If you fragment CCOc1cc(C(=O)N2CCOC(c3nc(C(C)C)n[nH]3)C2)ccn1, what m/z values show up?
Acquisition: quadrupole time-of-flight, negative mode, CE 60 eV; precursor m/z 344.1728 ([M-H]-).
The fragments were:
m/z: 93.023 94.030 108.057 109.065 122.061 124.088 136.088 149.082 150.068
height: 100 8 20 13 52 16 5 9 4
ion: - [C5H4NO-] [C5H6N3-] - [C7H8NO-] [C6H10N3-] [C7H10N3-] [C7H9N4-] [C7H8N3O-]
